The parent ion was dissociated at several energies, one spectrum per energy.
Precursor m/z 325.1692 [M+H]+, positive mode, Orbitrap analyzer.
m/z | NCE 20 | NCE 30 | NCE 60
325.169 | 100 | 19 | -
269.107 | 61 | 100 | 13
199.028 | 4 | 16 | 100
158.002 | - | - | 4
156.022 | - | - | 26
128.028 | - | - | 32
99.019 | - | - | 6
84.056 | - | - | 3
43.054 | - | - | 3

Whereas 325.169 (C15H25N4O2S+) is the most intense fragment under gentle conditions, 199.028 (C6H7N4O2S+) prevails under harsh ones.
State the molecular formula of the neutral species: C15H24N4O2S
Give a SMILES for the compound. CCCCCn1c(SC(C)CC)nc2c1c(=O)[nH]c(=O)n2C
